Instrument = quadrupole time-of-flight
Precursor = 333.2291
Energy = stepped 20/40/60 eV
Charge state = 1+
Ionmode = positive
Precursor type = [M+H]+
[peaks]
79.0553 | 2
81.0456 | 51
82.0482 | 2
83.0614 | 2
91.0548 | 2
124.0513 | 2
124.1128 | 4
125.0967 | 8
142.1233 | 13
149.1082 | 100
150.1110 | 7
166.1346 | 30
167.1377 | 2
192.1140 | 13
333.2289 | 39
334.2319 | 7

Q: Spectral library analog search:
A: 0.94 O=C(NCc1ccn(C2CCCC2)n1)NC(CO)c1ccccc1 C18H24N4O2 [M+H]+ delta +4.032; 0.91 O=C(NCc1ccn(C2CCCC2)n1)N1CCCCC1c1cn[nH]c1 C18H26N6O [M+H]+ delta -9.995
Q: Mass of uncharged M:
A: 332.2212
Q: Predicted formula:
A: C18H28N4O2
Q: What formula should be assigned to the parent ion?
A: C18H29N4O2+
Q: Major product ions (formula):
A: 192.1140 C10H14N3O+; 166.1346 C9H16N3+; 149.1082 C9H13N2+; 142.1233 C8H16NO+; 81.0456 C4H5N2+
Q: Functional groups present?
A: urea; pyrazole
Q: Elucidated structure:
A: CC1(NC(=O)NCc2ccn(C3CCCC3)n2)CCOC1C1CC1
